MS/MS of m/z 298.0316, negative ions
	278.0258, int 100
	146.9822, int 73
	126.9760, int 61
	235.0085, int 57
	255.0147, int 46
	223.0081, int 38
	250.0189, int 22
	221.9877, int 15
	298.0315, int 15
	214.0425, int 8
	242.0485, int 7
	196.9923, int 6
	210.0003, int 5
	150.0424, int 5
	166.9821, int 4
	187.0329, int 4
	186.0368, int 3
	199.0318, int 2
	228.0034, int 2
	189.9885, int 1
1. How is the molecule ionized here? [M-H]-
2. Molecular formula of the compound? C11H8ClF2N5O
3. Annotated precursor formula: C11H7ClF2N5O-
4. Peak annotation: 278.0258 C11H6ClFN5O-, 242.0485 C11H5FN5O-, 150.0424 C5H4N5O-, 146.9822 C6H2ClF2-, 126.9760 C6HClF-
5. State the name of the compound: 4-chloro-2,5-difluoro-N-[1-(1H-1,2,3,4-tetrazol-5-yl)cyclopropyl]benzamide
6. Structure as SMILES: O=C(NC1(c2nnn[nH]2)CC1)c1cc(F)c(Cl)cc1F
7. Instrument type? Bruker timsTOF Pro 2
8. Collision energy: stepped 20/40/60 eV
9. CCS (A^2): 164.0
